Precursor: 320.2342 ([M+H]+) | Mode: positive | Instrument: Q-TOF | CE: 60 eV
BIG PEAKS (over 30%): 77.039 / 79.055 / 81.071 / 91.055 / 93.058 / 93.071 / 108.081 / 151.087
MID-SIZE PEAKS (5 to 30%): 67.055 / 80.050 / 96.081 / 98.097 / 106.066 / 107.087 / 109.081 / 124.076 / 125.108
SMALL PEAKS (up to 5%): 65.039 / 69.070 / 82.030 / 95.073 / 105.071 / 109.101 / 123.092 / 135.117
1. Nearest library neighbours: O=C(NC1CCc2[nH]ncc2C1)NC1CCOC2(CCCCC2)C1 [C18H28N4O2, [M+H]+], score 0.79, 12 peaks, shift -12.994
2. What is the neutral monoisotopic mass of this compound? 319.2260
3. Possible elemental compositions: C17H34ClNO2 (-2.8 ppm), C18H29N3O2 (+3.0 ppm), C13H30ClN7 (+5.6 ppm); 10 CHNOPSFCl formulas within 10 ppm
4. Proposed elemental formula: C18H29N3O2
5. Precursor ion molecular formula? C18H30N3O2+
6. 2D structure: CC1(C#N)CCCN(C(=O)NC2CCOC3(CCCCC3)C2)C1
